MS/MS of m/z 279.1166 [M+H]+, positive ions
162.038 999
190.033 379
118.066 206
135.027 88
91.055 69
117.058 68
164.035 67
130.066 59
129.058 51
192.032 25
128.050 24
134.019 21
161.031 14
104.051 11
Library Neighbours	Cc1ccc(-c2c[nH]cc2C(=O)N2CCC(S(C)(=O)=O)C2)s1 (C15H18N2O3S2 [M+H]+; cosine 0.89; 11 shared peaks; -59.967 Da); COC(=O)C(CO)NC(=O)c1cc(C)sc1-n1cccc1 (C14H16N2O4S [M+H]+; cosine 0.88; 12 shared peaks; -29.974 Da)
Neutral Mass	278.1089
Formula	C14H18N2O2S
Smiles	Cc1cc(C(=O)NC(C)CCO)c(-n2cccc2)s1
Instrument	Bruker timsTOF Pro 2
Collision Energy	40 eV
Ccs	160.5
